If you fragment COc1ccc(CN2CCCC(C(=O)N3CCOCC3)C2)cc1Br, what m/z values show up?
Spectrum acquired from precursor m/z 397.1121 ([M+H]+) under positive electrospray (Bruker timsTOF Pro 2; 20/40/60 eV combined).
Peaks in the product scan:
```text
(77.039,17)
(105.034,19)
(197.129,2)
(198.976,100)
(310.043,3)
(397.113,45)
```
Ion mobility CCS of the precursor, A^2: 188.6
